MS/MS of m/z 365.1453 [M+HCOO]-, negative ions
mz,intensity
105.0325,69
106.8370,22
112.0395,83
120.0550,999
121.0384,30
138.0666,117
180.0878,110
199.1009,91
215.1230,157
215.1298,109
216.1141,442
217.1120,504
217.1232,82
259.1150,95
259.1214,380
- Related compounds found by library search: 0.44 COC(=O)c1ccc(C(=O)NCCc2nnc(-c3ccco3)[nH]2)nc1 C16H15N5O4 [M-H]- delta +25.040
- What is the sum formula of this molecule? C13H19F3N4O2
- Interpreted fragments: 216.1141 C12H14N3O-; 215.1298 C12H15N4-; 120.0550 C6H6N3-
- How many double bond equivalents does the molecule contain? 5
- Write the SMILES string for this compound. NC(=O)CC1(O)CCCN(Cc2nccn2CC(F)(F)F)C1
- Which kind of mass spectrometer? Bruker timsTOF Pro 2
- Collision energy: 40 eV
- Collision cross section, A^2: 182.4
